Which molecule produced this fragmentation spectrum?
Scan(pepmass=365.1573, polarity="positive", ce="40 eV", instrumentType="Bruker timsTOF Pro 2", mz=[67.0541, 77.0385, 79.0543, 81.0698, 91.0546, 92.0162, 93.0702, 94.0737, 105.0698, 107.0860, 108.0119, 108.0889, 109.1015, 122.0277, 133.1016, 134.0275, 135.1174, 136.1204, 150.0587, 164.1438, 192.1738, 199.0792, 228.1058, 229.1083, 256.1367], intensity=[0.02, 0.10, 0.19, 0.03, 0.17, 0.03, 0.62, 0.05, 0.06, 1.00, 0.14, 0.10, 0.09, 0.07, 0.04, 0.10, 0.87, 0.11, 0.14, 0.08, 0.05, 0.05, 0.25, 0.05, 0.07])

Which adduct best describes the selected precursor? [M+H]+
What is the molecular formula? C15H28N2O4S2
Substructures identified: sulfonamide
Can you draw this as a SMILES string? CN(C)S(=O)(=O)CCCN1C2CC3CCC2(CS1(=O)=O)C3(C)C
